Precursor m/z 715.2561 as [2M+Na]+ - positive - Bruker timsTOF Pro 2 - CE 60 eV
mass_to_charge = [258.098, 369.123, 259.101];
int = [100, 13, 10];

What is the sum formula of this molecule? C18H19FN2O4
Deduce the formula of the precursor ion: C36H38F2N4NaO8+
